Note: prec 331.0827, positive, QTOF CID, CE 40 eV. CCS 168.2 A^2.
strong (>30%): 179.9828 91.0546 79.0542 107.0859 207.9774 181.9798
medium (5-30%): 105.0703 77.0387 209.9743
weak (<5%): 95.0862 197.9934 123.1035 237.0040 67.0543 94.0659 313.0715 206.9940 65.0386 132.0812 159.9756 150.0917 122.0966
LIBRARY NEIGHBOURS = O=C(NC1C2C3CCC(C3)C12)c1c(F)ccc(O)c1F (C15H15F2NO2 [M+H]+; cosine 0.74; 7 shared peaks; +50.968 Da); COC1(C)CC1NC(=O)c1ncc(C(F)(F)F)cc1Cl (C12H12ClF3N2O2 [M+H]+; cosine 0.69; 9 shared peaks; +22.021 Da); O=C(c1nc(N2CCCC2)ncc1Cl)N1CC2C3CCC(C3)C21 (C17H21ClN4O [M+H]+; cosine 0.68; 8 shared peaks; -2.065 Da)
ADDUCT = [M+H-H2O]+
FORMULA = C15H16ClF3N2O2
GROUPS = amide, alcohol, pyridine, trifluoromethyl, aryl chloride
SMILES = C1(O)(C2(CNC(=O)c3ncc(C(F)(F)F)cc3Cl)CC2)CCC1
